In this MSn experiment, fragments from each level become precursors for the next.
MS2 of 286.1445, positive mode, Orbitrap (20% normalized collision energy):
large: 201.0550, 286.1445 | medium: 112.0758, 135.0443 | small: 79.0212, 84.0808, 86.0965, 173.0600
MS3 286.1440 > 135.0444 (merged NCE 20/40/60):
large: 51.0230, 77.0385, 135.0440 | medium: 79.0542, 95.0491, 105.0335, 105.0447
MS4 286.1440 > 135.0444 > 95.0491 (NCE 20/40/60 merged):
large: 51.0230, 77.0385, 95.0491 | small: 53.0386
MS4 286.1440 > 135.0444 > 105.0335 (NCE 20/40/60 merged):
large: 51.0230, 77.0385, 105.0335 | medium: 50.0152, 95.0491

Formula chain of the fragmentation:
C17H20NO3+ -(C9H13NO)-> C8H7O2+ -(C2O)-> C6H7O+
C17H20NO3+ -(C9H13NO)-> C8H7O2+ -(CH2O)-> C7H5O+
Fragmented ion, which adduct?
[M+H]+
So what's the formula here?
C17H19NO3
Candidate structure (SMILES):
O=C(C=CC=Cc1ccc2c(c1)OCO2)N1CCCCC1
Exam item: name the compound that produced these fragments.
piperine
Typical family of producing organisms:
Piperaceae
